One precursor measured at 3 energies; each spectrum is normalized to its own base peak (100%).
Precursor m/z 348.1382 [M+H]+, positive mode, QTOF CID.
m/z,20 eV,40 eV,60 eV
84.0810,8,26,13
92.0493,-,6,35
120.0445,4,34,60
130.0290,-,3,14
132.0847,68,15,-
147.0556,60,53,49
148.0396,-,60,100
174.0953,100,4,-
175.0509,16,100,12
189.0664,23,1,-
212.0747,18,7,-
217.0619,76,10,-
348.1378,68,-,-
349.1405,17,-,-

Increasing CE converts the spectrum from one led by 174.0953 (C8H16NOS+) to one led by 148.0396 (C8H6NO2+).
1. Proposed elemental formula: C17H21N3O3S
2. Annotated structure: CSC1CCN(C(=O)CC2NC(=O)c3ccccc3NC2=O)CC1
